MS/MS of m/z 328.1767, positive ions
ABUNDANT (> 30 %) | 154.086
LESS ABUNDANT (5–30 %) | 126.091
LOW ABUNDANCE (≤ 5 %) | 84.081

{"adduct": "[M+H]+", "neutral_mass": "327.1695", "formula": "C17H21N5O2", "precursor_ion": "C17H22N5O2+", "groups": "amide; benzene ring; piperidine", "smiles": "CC(=O)N1CCCCC1C(=O)NCc1cccc(-n2cncn2)c1", "instrument": "Orbitrap ID-X", "collision_energy": "15% (normalized)"}
